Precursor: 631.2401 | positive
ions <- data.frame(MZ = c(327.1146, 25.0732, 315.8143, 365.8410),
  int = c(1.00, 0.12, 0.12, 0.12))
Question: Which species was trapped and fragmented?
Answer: [2M+Na]+
Question: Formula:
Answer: C16H20N2O2S
Question: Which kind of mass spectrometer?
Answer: Bruker timsTOF Pro 2
Question: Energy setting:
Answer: 40 eV
Question: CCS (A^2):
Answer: 228.3
